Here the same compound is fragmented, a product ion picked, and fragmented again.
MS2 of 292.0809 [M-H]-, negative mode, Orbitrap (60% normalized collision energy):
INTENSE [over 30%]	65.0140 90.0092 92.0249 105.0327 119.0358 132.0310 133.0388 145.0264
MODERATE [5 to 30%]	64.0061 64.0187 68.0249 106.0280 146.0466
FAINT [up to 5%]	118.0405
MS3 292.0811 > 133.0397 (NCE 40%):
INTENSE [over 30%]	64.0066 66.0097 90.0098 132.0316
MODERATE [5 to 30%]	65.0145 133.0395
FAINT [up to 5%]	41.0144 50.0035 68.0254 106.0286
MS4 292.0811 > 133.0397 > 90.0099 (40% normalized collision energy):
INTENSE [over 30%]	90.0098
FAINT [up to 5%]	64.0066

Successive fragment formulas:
C13H9F3N5- -(C8H6F3)-> C5H3N5- -(CH3N2)-> C4N3-
- State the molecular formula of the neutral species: C13H10F3N5
- Inferred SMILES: FC(F)(F)c1cccc(CNc2ncnc3[nH]ncc23)c1
